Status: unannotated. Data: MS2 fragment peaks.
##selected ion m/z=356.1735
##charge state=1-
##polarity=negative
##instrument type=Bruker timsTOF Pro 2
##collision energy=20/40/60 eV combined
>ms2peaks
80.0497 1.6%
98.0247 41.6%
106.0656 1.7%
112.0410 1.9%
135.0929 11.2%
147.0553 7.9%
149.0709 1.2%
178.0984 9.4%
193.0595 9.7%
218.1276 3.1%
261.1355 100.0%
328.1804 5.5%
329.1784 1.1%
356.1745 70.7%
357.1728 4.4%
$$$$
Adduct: [M-H]-
Formula: C18H23N5O3
Smiles: C1(=O)CC(C(=O)NCc2ncoc2C)C(c2cnn(C)c2C)N1C1CC1
